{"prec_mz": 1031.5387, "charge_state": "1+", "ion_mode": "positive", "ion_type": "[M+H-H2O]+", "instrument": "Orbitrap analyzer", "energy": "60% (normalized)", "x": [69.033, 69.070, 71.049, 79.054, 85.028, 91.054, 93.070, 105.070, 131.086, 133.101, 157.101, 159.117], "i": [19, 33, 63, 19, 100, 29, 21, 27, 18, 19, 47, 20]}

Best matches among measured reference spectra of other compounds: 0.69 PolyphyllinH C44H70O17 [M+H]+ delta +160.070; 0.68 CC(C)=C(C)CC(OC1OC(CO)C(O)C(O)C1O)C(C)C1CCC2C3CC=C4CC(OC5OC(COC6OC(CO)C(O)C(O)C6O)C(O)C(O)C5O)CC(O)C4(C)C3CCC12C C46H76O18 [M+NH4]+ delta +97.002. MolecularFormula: C51H84O22. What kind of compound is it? Steroidal glycosides. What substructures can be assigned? alcohol, glycoside, steroid-type tetracycle. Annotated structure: O(C1OC(C)C(O)C(O)C1O)C1C(CO)OC(OC2CCC3(C)C(=CCC4C3CCC3(C)C4CC4OC(O)(CCC(C)COC5OC(CO)C(O)C(O)C5O)C(C)C43)C2)C(OC2OC(C)C(O)C(O)C2O)C1O. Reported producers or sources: Tribulus terrestris, Trigonella foenum-graecum, Asparagus officinalis, Dioscorea collettii, among others.
